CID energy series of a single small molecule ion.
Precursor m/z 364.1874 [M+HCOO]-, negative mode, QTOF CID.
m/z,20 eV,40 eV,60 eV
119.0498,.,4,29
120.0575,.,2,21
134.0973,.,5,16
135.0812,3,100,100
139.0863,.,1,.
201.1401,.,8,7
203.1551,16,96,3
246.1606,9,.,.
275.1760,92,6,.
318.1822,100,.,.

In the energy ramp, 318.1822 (C17H24N3O3-) starts as the base peak and 135.0812 (C9H11O-) ends as it.
Top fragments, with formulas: 318.1822 C17H24N3O3-, 275.1760 C16H23N2O2-, 203.1551 C13H19N2-, 135.0812 C9H11O-, 134.0973 C9H12N-, 120.0575 C6H6N3-, 119.0498 C8H7O-
What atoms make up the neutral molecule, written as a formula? C17H25N3O3
Connectivity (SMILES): CC(Oc1cccc(C(C)C)c1)C(=O)NC1CCN(C(N)=O)C1
